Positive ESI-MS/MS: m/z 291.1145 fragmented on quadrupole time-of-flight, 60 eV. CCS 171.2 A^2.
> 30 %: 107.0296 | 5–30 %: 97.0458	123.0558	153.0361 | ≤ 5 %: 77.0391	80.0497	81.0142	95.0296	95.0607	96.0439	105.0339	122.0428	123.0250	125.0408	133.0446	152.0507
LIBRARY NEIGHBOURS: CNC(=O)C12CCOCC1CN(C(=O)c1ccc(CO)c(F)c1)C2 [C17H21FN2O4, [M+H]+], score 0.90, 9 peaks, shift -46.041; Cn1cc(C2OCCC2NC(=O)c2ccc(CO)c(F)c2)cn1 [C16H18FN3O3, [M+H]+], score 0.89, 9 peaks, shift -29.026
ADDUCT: [M+H]+
NEUTRAL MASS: 290.1067
FORMULA: C15H15FN2O3
SMILES: COc1ccc(NC(=O)c2ccc(CO)c(F)c2)c(C)n1
